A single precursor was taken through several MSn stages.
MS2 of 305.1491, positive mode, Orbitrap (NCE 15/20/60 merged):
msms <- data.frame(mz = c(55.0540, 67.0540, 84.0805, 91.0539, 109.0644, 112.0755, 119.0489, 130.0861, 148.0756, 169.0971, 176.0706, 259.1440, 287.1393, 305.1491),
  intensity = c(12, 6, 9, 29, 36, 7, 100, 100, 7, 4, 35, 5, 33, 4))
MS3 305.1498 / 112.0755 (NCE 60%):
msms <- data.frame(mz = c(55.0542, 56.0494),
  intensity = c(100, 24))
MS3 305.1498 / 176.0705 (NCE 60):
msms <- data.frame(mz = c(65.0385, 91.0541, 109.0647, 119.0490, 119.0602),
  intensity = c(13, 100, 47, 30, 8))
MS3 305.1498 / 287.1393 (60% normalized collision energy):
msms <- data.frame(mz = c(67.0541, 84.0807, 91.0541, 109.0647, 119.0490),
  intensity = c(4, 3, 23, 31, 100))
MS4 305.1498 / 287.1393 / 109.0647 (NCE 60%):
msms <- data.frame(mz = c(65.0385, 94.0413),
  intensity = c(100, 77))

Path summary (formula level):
C16H21N2O4+, minus C10H11NO3 gives C6H10NO+
C16H21N2O4+, minus C6H11NO2 gives C10H10NO2+
C16H21N2O4+, minus H2O gives C16H19N2O3+, minus C9H10N2O2 gives C7H9O+
1. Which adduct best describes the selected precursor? [M+H]+
2. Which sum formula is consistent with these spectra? C16H20N2O4
3. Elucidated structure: Cc1cccc(C(=O)NCC(=O)NCC2(C(=O)O)CCC2)c1
